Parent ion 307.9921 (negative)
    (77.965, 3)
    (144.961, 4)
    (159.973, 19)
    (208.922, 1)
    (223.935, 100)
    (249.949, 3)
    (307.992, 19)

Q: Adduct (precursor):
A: [M-H]-
Q: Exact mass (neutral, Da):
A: 308.9993
Q: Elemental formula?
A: C11H13Cl2NO3S
Q: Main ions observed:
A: 223.935 C6H4Cl2NO2S-; 144.961 C6H3Cl2-; 77.965 NO2S-
Q: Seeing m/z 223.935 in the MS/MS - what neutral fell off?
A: C5H8O
Q: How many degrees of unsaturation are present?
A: 5
Q: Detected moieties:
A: alcohol, sulfonamide, benzene ring, aryl chloride
Q: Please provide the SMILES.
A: CC1(O)CC(NS(=O)(=O)c2cc(Cl)cc(Cl)c2)C1
Q: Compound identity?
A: 3,5-dichloro-N-[(1r,3s)-3-hydroxy-3-methylcyclobutyl]benzene-1-sulfonamide
Q: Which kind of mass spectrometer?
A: Bruker timsTOF Pro 2
Q: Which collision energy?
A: stepped 20/40/60 eV
Q: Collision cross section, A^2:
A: 170.4
